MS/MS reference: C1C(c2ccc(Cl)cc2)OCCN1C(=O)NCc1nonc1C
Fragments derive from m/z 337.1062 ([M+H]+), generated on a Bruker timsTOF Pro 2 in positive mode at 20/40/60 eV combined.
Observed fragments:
(103.0552, 0.15) <C8H7+> / (119.0733, 0.15) <C8H9N+> /
(125.0162, 0.17) <C7H6Cl+> / (130.0660, 0.28) <C9H8N+> /
(153.0335, 0.23) / (198.0687, 1.00) <C10H13ClNO+> /
(337.1070, 0.25) <C15H18ClN4O3+>
